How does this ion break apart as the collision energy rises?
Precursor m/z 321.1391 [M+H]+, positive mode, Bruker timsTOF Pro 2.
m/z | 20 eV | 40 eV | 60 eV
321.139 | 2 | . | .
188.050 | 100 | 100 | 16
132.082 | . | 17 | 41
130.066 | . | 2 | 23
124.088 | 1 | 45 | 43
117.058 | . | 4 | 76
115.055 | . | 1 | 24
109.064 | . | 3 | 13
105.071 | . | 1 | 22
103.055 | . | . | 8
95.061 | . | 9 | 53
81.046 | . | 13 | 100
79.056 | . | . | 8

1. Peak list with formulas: 132.082 C9H10N+; 130.066 C9H8N+; 124.088 C6H10N3+; 117.058 C8H7N+; 115.055 C9H7+; 105.071 C8H9+; 95.061 C5H7N2+; 81.046 C4H5N2+
2. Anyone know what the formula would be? C15H20N4O2S
3. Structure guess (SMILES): O=S(=O)(N(C)CCn1cccn1)N1CCc2ccccc2C1
